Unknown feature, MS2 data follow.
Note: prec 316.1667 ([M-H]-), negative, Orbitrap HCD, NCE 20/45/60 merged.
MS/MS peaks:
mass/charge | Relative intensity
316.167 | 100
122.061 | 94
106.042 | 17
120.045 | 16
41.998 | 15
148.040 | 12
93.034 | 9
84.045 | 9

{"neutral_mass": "317.1739", "precursor_ion": "C17H22N3O3-", "fragments": "148.040 C8H6NO2-, 122.061 C7H8NO-, 120.045 C7H6NO-, 93.034 C6H5O-, 84.045 C4H6NO-, 41.998 CNO-", "diagnostic_ions": "41.998 = cyanate", "formula": "C17H23N3O3", "rdbe": "8", "groups": "amide; phenol; urea; benzene ring; piperidine", "smiles": "O=C(NCc1cccc(O)c1)NC1CCN(C(=O)C2CC2)CC1"}
